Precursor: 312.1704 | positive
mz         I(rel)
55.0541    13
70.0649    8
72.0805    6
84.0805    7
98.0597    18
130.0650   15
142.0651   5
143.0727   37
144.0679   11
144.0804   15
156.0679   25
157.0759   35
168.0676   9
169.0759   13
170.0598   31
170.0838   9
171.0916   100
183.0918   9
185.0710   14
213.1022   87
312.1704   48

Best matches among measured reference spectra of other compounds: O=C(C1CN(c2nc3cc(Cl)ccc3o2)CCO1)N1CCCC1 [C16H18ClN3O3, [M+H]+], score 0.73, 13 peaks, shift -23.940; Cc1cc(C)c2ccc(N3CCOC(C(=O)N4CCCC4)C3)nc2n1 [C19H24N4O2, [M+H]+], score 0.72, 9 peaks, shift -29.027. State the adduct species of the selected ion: [M+H]+. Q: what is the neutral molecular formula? C18H21N3O2. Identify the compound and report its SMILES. O=C(C1CN(c2ccnc3ccccc23)CCO1)N1CCCC1. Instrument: Orbitrap ID-X. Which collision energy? NCE 60%.
